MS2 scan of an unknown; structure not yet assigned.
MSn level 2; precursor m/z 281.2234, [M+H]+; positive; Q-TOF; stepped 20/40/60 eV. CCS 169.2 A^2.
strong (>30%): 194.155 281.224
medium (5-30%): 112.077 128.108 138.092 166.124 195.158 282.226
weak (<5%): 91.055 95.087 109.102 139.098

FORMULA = C16H28N2O2
SMILES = CC(CN1CCOCC1)NC(=O)C1(C2CCC2)CCC1
